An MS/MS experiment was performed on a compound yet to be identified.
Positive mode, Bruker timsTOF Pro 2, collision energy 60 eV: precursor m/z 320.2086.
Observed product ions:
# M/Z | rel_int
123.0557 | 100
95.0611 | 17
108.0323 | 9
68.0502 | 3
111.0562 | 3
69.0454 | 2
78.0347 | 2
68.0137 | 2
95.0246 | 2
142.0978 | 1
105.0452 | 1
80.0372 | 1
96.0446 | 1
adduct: [M+H]+
neutral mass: 319.2008
fragments: 123.0557 C6H7N2O+; 95.0611 C5H7N2+; 68.0502 C4H6N+
formula: C16H25N5O2
rdbe: 7
groups: amide; urea; piperazine; pyrazole
smiles: CCc1c(C(=O)N2CCN3C(=O)NCC3C2)cnn1CC(C)C
